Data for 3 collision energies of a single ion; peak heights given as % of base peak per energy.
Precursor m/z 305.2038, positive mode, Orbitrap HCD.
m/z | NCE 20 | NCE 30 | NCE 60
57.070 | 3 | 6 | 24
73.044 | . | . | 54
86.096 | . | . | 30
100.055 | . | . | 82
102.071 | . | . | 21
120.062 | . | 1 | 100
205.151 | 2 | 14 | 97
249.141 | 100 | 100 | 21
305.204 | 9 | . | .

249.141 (C11H19F2N2O2+) dominates at low energy and 120.062 (C5H8F2N+) at high energy.
Question: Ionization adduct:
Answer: [M+H]+
Question: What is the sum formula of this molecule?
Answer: C15H26F2N2O2
Question: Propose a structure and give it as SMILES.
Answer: C1CCCCN1C1CCN(C(=O)OC(C)(C)C)CC1(F)F
